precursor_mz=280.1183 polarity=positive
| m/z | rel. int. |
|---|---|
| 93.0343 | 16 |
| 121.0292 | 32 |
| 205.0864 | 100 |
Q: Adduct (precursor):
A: [M+H]+
Q: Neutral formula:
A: C14H17NO5
Q: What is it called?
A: 2-({3-[(oxolan-2-yl)methoxy]phenyl}formamido)acetic acid
Q: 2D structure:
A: O=C(O)CNC(=O)c1cccc(OCC2CCCO2)c1
Q: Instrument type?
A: Bruker timsTOF Pro 2
Q: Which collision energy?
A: 20/40/60 eV combined
